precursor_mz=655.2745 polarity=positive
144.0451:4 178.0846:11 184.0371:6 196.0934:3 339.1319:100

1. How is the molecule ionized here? [2M+Na]+
2. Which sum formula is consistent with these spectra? C17H20N2O4
3. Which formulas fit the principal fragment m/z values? 339.1319 C17H20N2NaO4+; 178.0846 C8H13NNaO2+; 144.0451 C9H6NO+
4. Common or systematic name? 3-[1-(1H-indol-5-yl)-N-(oxan-4-yl)formamido]propanoic acid
5. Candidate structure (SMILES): O=C(O)CCN(C(=O)c1ccc2[nH]ccc2c1)C1CCOCC1
6. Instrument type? Bruker timsTOF Pro 2
7. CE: stepped 20/40/60 eV
8. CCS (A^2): 251.2
